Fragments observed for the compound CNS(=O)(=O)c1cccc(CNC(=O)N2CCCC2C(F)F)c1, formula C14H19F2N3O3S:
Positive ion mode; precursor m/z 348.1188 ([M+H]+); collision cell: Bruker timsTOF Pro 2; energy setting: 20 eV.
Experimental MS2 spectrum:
**small, ≤ 5 %** 102.072 [C5H9FN+]	184.043 [C8H10NO2S+]	328.114 [C14H19FN3O3S+]
**medium, 5–30 %** 148.058 [C6H8F2NO+]	253.115 [C13H15F2N2O+]
**large, > 30 %** 122.078 [C5H10F2N+]	348.119 [C14H20F2N3O3S+]
